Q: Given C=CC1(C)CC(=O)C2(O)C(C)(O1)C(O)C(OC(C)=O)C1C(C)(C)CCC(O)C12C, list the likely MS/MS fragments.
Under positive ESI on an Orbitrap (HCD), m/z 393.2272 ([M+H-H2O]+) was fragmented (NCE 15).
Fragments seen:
175.1478 100
95.0489 68
219.1377 66
203.1431 59
315.1960 59
393.2248 44
191.1429 40
119.0852 38
297.1854 34
